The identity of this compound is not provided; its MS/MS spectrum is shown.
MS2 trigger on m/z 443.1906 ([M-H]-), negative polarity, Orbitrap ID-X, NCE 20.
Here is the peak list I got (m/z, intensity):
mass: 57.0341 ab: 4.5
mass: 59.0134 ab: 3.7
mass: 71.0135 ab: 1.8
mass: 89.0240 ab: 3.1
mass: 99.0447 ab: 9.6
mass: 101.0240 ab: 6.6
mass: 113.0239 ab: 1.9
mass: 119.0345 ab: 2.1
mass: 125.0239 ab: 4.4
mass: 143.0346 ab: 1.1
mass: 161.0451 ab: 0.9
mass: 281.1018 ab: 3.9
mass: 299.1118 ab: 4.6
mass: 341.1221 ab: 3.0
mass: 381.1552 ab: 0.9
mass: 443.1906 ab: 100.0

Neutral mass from [M-H]-: 443.1906 + 1.0073 = 444.1979 Da.
Mass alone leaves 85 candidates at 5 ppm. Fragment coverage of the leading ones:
C22H33FO6S -0.7 ppm, 98%
C18H24N10O4 -0.7 ppm, 98%
C20H27F3N4O4 -1.3 ppm, 98%
C17H28N6O8 +2.3 ppm, 98%
C21H32O10 -3.8 ppm, 98%
Candidate C21H32O10 preferred (-3.8 ppm, RDBE 6); candidates such as C18H24N10O4 achieve the same coverage only with more heteroatom kinds.
Observed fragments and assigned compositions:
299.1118 C14H19O7-, loss of C7H12O3
281.1018 C14H17O6-, loss of C7H14O4
125.0239 C6H5O3-, loss of C15H26O7
101.0240 C4H5O3-, loss of C17H26O7
99.0447 C5H7O2-, loss of C16H24O8
59.0134 C2H3O2-, loss of C19H28O8; acetate or sugar cross-ring ion
57.0341 C3H5O-, loss of C18H26O9
Substructures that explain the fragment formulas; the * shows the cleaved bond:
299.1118 *C1OC(OC2CC3(C)COC(C)(C2)C3(*)O)C(O)C(O)C1O
101.0240 *C(O)C(O)C(*)CO
99.0447 *C=CC(*)=CC(=O)O
Biosynthetic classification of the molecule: Terpenoids > Apocarotenoids > Apocarotenoids(ε-)
Compound: CC(C=CC1(O)C2(C)COC1(C)CC(OC1OC(CO)C(O)C(O)C1O)C2)=CC(=O)O; Formula: C21H32O10
